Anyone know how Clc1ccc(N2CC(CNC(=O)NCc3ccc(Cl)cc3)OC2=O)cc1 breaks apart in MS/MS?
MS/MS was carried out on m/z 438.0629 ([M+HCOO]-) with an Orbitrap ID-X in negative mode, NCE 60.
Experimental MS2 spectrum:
41.9980 (64)
44.9977 (62)
125.0157 (15)
126.0109 (100)
150.0108 (12)
165.0217 (6)
179.0374 (3)
180.0213 (13)
181.0530 (86)
